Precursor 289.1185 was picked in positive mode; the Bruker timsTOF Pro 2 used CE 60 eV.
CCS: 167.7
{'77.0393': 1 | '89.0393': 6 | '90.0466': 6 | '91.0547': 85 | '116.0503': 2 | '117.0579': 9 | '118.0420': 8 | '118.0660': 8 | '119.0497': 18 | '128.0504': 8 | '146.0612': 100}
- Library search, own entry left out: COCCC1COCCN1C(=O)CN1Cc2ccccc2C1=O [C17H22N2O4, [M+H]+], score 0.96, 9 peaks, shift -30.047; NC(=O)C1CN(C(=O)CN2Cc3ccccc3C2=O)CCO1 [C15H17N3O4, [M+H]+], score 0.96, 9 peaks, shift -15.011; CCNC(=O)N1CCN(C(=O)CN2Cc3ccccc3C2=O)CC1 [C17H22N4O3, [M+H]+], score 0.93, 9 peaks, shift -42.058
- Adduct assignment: [M+H]+
- What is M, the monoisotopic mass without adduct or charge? 288.1110
- Predicted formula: C15H16N2O4
- Which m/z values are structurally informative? 91.0547 = benzyl/tropylium
- Substance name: (1s,3s)-3-[2-(1-oxo-2,3-dihydro-1H-isoindol-2-yl)acetamido]cyclobutane-1-carboxylic acid
- Resolved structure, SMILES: O=C(CN1Cc2ccccc2C1=O)NC1CC(C(=O)O)C1
